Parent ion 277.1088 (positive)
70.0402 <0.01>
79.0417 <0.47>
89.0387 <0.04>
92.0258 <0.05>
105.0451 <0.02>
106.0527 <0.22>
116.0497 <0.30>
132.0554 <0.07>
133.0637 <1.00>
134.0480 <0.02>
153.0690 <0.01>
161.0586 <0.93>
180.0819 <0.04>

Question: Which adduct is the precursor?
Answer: [M+H]+
Question: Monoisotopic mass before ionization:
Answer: 276.1011
Question: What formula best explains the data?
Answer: C16H12N4O
Question: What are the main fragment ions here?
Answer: 180.0819 C13H10N+, 161.0586 C8H7N3O+, 132.0554 C7H6N3+, 116.0497 C8H6N+, 89.0387 C7H5+
Question: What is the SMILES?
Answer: N#Cc1ccccc1COc1cccc(-n2cncn2)c1
Question: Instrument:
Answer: Bruker timsTOF Pro 2
Question: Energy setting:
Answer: 40 eV
Question: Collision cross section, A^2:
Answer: 163.1
